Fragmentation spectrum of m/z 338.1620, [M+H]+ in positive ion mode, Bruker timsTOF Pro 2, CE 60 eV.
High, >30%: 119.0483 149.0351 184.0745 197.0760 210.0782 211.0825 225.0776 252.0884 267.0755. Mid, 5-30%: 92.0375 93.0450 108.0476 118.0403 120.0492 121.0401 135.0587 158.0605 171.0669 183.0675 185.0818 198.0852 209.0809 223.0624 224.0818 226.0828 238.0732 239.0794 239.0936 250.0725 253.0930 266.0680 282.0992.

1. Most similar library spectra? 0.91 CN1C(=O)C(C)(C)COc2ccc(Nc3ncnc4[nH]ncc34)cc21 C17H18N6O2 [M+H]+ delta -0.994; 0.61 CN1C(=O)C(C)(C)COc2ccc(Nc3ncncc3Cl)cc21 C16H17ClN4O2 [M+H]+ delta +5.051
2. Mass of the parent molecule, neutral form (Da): 337.1539
3. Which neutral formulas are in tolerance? C13H22F3N5S (-0.2 ppm), C10H21ClFN9O (+1.7 ppm), C18H19N5O2 (+2.5 ppm), C13H25FN3O4P (-5.8 ppm); 37 CHNOPSFCl formulas within 10 ppm
4. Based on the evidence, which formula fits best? C18H19N5O2
5. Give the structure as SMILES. CN1C(=O)C(C)(C)COc2ccc(Nc3ncnc4[nH]ccc34)cc21
6. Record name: 3,3,5-trimethyl-7-({7H-pyrrolo[2,3-d]pyrimidin-4-yl}amino)-2,3,4,5-tetrahydro-1,5-benzoxazepin-4-one
